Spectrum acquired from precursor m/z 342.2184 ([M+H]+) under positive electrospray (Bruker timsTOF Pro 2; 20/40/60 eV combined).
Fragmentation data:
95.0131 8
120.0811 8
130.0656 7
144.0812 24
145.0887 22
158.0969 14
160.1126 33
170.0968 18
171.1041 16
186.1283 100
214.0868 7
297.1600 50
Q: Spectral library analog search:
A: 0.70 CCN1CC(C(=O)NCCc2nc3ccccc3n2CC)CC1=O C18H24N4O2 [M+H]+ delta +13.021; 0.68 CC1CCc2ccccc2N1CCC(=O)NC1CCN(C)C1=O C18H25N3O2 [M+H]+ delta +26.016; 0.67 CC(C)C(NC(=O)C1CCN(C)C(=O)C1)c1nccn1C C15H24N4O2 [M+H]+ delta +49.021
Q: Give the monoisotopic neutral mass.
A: 341.2103
Q: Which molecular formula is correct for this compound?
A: C20H27N3O2
Q: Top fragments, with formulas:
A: 297.1600 C18H21N2O2+, 186.1283 C13H16N+, 171.1041 C12H13N+, 170.0968 C12H12N+, 160.1126 C11H14N+, 158.0969 C11H12N+, 145.0887 C10H11N+, 144.0812 C10H10N+
Q: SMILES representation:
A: Cc1ccc(NC2CCN(C(=O)c3ccoc3)CC2)c(CN(C)C)c1
